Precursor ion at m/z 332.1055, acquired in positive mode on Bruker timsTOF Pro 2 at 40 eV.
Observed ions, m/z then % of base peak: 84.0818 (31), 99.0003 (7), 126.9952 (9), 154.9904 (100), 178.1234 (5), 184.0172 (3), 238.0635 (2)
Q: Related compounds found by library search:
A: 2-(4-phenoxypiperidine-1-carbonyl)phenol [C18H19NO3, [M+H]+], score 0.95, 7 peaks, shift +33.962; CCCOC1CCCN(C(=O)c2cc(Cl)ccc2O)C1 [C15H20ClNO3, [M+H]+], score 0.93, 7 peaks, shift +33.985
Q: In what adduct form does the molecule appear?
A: [M+H]+
Q: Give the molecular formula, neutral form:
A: C18H18ClNO3
Q: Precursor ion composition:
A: C18H19ClNO3+
Q: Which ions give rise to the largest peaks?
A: 178.1234 C11H16NO+, 154.9904 C7H4ClO2+, 126.9952 C6H4ClO+, 99.0003 C5H4Cl+, 84.0818 C5H10N+
Q: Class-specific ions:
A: 84.0818 = tetrahydropyridinium (piperidine type)
Q: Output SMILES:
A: O=C(c1cc(Cl)ccc1O)N1CCC(Oc2ccccc2)CC1
